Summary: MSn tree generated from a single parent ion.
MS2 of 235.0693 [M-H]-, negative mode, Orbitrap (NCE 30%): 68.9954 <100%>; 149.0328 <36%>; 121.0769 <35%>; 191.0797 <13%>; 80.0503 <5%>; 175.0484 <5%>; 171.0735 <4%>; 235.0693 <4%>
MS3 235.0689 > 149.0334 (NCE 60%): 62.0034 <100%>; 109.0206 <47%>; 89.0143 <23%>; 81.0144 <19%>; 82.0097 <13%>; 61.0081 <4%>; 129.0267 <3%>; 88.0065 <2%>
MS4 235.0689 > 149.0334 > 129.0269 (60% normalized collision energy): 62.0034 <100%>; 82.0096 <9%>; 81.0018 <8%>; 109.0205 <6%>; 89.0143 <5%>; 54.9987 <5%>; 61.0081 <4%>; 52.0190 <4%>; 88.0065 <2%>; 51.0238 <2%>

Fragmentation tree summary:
C9H10F3N2O2- -(C4H6O2)-> C5H4F3N2- -(FH)-> C5H3F2N2-
Best-fit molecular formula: C9H11F3N2O2. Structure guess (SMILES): Cc1cn(C(C)(C)C(=O)O)nc1C(F)(F)F.
